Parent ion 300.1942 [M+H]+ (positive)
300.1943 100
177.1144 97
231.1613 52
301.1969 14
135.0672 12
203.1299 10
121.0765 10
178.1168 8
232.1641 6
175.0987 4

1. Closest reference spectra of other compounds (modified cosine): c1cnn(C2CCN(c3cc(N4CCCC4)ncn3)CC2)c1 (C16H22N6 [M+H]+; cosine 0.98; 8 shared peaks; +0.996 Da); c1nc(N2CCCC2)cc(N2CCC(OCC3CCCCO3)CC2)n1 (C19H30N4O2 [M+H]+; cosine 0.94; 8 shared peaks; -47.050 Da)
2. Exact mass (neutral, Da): 299.1858
3. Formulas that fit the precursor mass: C14H25F4NO (-1.0 ppm), C15H21N7 (+3.6 ppm), C12H25N7S (-7.7 ppm); 15 CHNOPSFCl formulas within 10 ppm
4. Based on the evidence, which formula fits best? C15H21N7
5. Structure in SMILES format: c1nc(N2CCCC2)cc(N2CCC(n3cncn3)CC2)n1
6. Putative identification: 4-(pyrrolidin-1-yl)-6-[4-(1H-1,2,4-triazol-1-yl)piperidin-1-yl]pyrimidine
7. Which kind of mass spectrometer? Bruker timsTOF Pro 2
8. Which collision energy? 20/40/60 eV combined
9. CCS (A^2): 176.1
